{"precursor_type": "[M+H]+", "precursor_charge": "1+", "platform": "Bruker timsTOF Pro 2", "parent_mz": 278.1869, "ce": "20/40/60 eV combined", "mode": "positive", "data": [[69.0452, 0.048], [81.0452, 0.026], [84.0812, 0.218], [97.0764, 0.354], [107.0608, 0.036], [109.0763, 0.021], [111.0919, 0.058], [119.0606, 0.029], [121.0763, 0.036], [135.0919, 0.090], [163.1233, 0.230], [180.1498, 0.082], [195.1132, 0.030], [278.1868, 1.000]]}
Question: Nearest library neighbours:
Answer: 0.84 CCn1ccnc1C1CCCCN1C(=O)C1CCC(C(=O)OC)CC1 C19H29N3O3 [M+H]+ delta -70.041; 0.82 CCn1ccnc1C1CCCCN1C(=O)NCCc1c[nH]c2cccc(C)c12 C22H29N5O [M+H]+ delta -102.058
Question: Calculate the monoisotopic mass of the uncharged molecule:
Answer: 277.1790
Question: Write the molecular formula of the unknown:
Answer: C15H23N3O2
Question: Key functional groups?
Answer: amide, piperidine, imidazole
Question: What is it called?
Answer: 2-(1-ethyl-1H-imidazol-2-yl)-1-(oxolane-3-carbonyl)piperidine
Question: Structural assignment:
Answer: C(=O)(C1CCOC1)N1CCCCC1c1nccn1CC
